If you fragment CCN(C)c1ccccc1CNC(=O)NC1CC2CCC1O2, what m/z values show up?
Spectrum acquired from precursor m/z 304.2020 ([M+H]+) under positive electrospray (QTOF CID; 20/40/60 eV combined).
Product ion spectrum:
medium (5–30 %):
91.055 [C7H7+] / 118.066 [C8H8N+] / 120.081 [C8H10N+] / 136.113 [C9H14N+] / 304.203 [C17H26N3O2+]
tall (> 30 %):
148.113 [C10H14N+] / 191.119 [C11H15N2O+]
Collision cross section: 172.9
